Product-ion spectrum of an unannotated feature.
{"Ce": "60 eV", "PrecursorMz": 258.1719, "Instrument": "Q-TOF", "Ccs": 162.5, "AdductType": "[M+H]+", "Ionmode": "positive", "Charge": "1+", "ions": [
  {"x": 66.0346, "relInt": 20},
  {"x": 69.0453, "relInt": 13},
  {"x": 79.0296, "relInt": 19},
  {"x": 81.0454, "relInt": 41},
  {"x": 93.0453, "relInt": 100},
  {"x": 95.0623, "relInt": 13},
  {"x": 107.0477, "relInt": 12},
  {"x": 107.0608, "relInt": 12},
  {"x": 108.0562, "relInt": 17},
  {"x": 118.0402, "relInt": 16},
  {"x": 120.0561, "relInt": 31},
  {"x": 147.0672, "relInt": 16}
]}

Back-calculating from [M+H]+, 258.1719 - 1.0073 yields a neutral mass of 257.1646 Da.
My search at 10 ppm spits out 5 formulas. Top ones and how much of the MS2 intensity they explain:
C11H20FN5O -2.2 ppm, 80%
C14H19N5 +2.2 ppm, 96%
C13H24ClN3 -4.9 ppm, 24%
Of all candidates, C14H19N5 explains the product ions best (+2.2 ppm, RDBE 8).
Fragment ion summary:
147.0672 C7H7N4+, loss of C7H13N
120.0561 C6H6N3+, loss of C8H14N2
118.0402 C6H4N3+, loss of C8H16N2
108.0562 C5H6N3+, loss of C9H14N2
81.0454 C4H5N2+, loss of C10H15N3
79.0296 C4H3N2+, loss of C10H17N3
69.0453 C3H5N2+, loss of C11H15N3
Fragmentation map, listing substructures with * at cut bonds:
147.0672 *c1cncc(-n2cccn2)n1
81.0454 *c1cncc(*)n1
79.0296 *c1cncc(*)n1
69.0453 *n1cccn1
The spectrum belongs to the C14H19N5 compound c1cnn(-c2cncc(N3CCCCCCC3)n2)c1.
